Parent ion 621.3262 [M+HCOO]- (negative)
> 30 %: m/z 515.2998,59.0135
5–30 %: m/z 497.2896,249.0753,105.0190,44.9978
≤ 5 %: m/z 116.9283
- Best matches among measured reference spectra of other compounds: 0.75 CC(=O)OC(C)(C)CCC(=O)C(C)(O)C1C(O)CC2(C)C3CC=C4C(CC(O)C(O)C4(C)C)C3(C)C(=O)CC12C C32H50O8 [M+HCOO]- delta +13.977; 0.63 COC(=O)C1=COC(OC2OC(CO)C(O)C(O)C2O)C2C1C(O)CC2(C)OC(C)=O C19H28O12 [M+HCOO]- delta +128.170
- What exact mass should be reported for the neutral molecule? 576.3298
- Which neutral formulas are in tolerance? C32H48O9 (-3.2 ppm), C22H53N6O5PS2 (+4.1 ppm), C33H52O4S2 (-4.7 ppm); 141 CHNOPSFCl formulas within 5 ppm
- From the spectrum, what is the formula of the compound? C32H48O9
- For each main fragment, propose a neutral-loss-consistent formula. 515.2998 C30H43O7-, 497.2896 C30H41O6-, 249.0753 C13H13O5-, 59.0135 C2H3O2-, 44.9978 CHO2-
- Chemical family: Steroids and steroid derivatives / Steroid lactones
- SMILES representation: COC1CC(OC2CCC3(C)C(CCC4C3CCC3(C)C(C5=CC(=O)OC5)C(OC(C)=O)CC43O)C2)OC(C)C1O
- Instrument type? Orbitrap ID-X
- Energy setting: NCE 15
